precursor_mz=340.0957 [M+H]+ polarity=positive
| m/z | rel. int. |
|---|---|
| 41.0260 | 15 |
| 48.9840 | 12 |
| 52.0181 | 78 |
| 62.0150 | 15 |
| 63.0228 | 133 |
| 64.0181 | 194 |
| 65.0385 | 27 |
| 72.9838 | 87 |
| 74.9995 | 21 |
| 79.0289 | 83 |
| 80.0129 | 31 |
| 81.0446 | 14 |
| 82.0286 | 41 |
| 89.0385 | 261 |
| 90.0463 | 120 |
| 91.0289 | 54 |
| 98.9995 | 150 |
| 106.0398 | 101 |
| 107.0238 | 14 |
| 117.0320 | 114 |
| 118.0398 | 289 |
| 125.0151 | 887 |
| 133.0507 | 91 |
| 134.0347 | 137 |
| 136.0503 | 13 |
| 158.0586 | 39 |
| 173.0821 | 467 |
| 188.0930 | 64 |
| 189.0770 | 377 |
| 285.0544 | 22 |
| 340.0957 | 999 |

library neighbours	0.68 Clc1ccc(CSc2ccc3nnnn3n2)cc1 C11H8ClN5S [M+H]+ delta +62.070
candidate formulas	C11H21ClF3NO3S (+0.4 ppm), C17H14ClN5O (-0.8 ppm), C15H10FN7O2 (+1.2 ppm), C14H17N3O5S (-1.4 ppm); 43 CHNOPSFCl formulas within 5 ppm
formula	C17H14ClN5O
diagnostic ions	125.0151 = chlorobenzyl
groups	benzene ring; pyridine; aryl chloride
name	5-[(3-CHLOROPHENYL)METHYL]-3-{3-ETHYL-[1,2,4]TRIAZOLO[4,3-A]PYRIDIN-6-YL}-1,2,4-OXADIAZOLE
smiles	CCc1nnc2ccc(-c3noc(Cc4cccc(Cl)c4)n3)cn12
instrument	Orbitrap ID-X, MSn scans merged into one pseudo-MS2
collision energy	stepped or merged NCE 20/40/60
